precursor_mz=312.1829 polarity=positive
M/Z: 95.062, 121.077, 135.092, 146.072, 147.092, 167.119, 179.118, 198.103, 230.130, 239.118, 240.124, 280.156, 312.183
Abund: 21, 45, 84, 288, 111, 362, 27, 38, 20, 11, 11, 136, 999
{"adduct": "[M+H]+", "neutral_mass": "311.1746", "formula": "C17H21N5O", "smiles": "COCC1CN(c2nccc(C)c2C#N)CC1c1cnn(C)c1", "instrument": "Bruker timsTOF Pro 2", "collision_energy": "20 eV", "ccs": "180.9"}
